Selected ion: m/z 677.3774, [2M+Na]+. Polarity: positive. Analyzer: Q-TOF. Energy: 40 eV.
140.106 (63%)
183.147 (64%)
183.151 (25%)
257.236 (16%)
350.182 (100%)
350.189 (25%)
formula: C19H25N3O2
groups: amide, tertiary amine, benzene ring, piperidine
smiles: CNC(=O)CCC1CCCCN1Cc1cc(-c2ccccc2)on1
